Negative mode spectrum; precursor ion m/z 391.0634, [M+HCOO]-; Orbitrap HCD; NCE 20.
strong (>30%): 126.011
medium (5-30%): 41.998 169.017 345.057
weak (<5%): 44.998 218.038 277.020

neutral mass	346.0655
precursor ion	C17H16ClN4O3S-
fragments	345.057 C16H14ClN4OS-; 41.998 CNO-
neutral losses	CH2O2 (formic acid from the adduct) to 345.057
diagnostic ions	41.998 = cyanate
formula	C16H15ClN4OS
rdbe	11
groups	urea, benzene ring, thiophene, pyrazole, aryl chloride
smiles	O=C(NCC(c1ccsc1)n1cccn1)Nc1ccccc1Cl
